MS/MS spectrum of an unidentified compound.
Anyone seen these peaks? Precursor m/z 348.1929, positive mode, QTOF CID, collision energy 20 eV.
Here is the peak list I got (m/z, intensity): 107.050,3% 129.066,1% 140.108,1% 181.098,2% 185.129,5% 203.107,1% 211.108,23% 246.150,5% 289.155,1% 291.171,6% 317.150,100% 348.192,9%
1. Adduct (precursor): [M+H]+
2. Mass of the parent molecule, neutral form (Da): 347.1845
3. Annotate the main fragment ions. 317.150 C17H21N2O4+; 291.171 C16H23N2O3+; 246.150 C15H20NO2+; 211.108 C10H15N2O3+; 185.129 C9H17N2O2+; 107.050 C7H7O+
4. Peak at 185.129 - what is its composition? C9H17N2O2+
5. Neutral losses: CH5N (methylamine) to 317.150
6. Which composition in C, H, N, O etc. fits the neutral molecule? C18H25N3O4
7. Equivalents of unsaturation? 8
8. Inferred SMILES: CNC(=O)NC(=O)C(C)N1Cc2ccccc2OC2(CCOCC2)C1
